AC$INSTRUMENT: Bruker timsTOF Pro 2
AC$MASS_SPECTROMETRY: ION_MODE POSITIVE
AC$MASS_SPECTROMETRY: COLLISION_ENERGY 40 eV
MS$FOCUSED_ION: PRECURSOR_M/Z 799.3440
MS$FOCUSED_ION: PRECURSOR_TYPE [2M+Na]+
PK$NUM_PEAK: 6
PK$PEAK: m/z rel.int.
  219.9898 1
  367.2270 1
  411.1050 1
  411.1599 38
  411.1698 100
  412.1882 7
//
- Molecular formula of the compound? C24H24N2O3
